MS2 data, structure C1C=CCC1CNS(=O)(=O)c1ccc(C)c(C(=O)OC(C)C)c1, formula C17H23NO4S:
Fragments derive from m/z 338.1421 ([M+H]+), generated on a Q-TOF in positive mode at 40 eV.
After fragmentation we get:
strong (>30%): 135.044
medium (5-30%): 107.049 81.070 79.055 77.039
weak (<5%): 241.053 205.097 199.007 177.092 117.034
